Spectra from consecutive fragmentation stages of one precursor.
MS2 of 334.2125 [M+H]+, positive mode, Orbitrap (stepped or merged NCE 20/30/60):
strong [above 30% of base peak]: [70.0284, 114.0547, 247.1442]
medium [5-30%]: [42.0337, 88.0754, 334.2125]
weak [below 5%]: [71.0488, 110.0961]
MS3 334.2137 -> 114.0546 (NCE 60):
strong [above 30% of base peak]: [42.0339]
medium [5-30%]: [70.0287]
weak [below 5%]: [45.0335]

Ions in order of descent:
C18H28N3O3+ -(C13H20N2O)-> C5H8NO2+
Formula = C18H27N3O3
Smiles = Cc1cccc(C(CNC(=O)N2CCOCC2)N2CCOCC2)c1
